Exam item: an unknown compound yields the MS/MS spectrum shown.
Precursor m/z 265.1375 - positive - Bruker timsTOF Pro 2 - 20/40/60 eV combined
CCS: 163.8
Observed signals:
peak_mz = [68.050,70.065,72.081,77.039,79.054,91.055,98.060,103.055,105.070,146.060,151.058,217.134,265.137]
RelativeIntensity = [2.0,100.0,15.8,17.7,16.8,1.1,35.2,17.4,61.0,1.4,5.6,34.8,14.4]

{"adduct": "[M+H]+", "neutral_mass": "264.1296", "formula": "C14H20N2OS", "groups": "urea; thioether; benzene ring; pyrrolidine", "smiles": "CSCc1cccc(CNC(=O)N2CCCC2)c1"}
